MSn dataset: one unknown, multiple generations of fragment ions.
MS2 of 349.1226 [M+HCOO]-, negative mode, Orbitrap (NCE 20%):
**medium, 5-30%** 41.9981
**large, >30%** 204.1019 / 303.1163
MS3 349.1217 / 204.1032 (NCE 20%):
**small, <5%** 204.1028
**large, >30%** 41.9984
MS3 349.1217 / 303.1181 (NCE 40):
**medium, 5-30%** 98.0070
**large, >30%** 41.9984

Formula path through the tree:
C17H21N2O4S-, minus C5H7NO2S gives C12H14NO2-
C17H21N2O4S-, minus CH2O2 gives C16H19N2O2S-
- Give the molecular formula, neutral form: C16H20N2O2S
- Structure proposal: CC(O)(CCc1ccccc1)CNC(=O)Nc1cccs1
